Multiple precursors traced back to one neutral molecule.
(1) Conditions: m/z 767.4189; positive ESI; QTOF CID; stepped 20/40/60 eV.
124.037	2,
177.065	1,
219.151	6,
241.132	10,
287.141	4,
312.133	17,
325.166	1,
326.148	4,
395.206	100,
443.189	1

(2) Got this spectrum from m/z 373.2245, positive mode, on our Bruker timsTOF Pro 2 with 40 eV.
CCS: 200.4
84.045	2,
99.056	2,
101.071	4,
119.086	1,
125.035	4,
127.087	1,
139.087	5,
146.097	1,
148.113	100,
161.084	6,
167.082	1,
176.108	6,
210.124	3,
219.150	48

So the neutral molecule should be 372.2148 from 767.4189 as [2M+Na]+, 372.2172 from 373.2245 as [M+H]+.
Q: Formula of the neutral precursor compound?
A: C20H28N4O3
Q: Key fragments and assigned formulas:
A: from the [2M+Na]+ precursor, 395.206 C20H28N4NaO3+, 312.133 C17H18N3O3+, 241.132 C13H18N2NaO+, 219.151 C13H19N2O+
Q: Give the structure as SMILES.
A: Cc1cc(C)c(NC(=O)CN(C)CC(=O)Nc2cc(C(C)C)no2)c(C)c1
